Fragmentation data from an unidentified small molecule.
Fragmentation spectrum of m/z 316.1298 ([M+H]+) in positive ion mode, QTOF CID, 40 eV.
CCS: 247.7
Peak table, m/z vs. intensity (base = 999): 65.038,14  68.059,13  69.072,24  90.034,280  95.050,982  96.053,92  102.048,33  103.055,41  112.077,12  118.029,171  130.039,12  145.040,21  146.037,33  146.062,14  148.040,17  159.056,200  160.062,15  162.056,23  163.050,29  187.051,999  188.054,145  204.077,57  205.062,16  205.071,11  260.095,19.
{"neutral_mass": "315.1219", "formula": "C16H17N3O4", "rdbe": "10", "groups": "carboxylic acid, amide, benzene ring", "smiles": "Cc1nnc(-c2ccc(C(=O)NC3CCCC3C(=O)O)cc2)o1"}
